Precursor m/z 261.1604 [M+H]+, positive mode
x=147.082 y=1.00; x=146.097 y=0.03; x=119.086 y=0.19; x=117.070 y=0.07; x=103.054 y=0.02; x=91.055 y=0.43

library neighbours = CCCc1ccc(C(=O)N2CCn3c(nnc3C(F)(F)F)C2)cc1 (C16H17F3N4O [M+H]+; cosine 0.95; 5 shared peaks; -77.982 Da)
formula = C15H20N2O2
fragments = 147.082 C10H11O+, 146.097 C10H12N+, 119.086 C9H11+, 117.070 C9H9+, 91.055 C7H7+
diagnostic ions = 91.055 = benzyl/tropylium
groups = amide; lactam; benzene ring
smiles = c1cc(C(=O)NC2CCCNC2=O)ccc1CCC
name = N-(2-oxopiperidin-3-yl)-4-propylbenzamide
instrument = Bruker timsTOF Pro 2
collision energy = 40 eV
ccs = 165.5
